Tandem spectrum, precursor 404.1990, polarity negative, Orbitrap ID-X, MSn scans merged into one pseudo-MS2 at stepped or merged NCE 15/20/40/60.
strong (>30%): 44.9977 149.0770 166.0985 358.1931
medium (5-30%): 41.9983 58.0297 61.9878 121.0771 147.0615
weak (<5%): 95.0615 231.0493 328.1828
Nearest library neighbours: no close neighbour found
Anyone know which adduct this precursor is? [M+HCOO]-
Monoisotopic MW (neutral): 359.2009
Give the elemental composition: C20H26FN3O2
Which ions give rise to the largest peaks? 358.1931 C20H25FN3O2-; 166.0985 C8H12N3O-; 149.0770 C10H10F-; 147.0615 C10H8F-; 58.0297 C2H4NO-
Structure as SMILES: Cc1n[nH]c(C)c1CCC(=O)N1CCC(CO)(Cc2ccc(F)cc2)C1
